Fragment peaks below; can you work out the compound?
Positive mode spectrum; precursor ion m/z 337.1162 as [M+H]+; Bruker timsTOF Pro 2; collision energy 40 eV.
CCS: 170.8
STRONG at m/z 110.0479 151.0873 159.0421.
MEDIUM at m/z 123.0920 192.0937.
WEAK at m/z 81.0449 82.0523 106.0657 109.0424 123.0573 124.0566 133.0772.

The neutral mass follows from [M+H]+ as 337.1162 - 1.0073 = 336.1089 Da.
Taking C17H15F3N2O2 from the 82 candidates at 10 ppm (+1.1 ppm error, RDBE 10).
How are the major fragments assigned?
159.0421 C8H6F3+, loss of C9H10N2O2
123.0920 C7H11N2+, loss of C10H5F3O2
110.0479 C5H6N2O+, loss of C12H10F3O
81.0449 C4H5N2+, loss of C13H11F3O2
Substructures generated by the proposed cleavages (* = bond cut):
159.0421 *Cc1cccc(C(F)(F)F)c1
In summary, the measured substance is FC(F)(F)c1cccc(CC(=O)N2CC(C)Oc3ncccc32)c1, of composition C17H15F3N2O2.
